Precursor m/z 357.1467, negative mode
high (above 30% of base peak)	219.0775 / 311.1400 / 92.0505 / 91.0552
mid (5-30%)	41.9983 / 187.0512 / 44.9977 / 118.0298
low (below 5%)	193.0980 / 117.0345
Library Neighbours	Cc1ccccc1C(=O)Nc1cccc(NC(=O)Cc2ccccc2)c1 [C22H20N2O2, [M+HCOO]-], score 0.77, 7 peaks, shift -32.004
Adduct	[M+HCOO]-
Neutral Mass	312.1474
Candidate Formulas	C13H23F3N2OS (+0.6 ppm), C11H20N8OS (+1.3 ppm), C18H20N2O3 (+3.5 ppm); 18 CHNOPSFCl formulas within 5 ppm
Formula	C18H20N2O3
Fragments	311.1400 C18H19N2O3-, 219.0775 C11H11N2O3-, 92.0505 C6H6N-, 91.0552 C7H7-, 41.9983 CNO-
Groups	amide; methoxy; benzene ring
Smiles	COCCNC(=O)c1cccc(NC(=O)Cc2ccccc2)c1
Name	N-(2-methoxyethyl)-3-[(phenylacetyl)amino]benzamide
Instrument	Orbitrap ID-X, MSn scans merged into one pseudo-MS2
Collision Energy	merged NCE 15/20/40/60
